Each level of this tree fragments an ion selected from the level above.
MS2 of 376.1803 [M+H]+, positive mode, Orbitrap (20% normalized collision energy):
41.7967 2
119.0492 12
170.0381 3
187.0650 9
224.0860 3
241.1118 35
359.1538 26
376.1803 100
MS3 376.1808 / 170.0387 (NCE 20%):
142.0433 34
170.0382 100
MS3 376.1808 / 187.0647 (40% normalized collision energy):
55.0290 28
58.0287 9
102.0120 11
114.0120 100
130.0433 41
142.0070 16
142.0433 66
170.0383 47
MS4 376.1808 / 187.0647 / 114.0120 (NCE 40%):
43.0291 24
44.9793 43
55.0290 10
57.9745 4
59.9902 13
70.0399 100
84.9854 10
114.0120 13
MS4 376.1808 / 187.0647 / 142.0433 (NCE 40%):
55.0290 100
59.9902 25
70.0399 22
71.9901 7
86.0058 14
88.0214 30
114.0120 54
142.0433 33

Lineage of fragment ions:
C18H26N5O2S+, minus C12H18N2O gives C6H8N3OS+
C18H26N5O2S+, minus C12H15NO gives C6H11N4OS+, minus CH3NO gives C5H8N3S+
Formula	C18H25N5O2S
Smiles	CCn1c(SCC(N)=O)nnc1C(NC(=O)c1cccc(C)c1)C(C)C
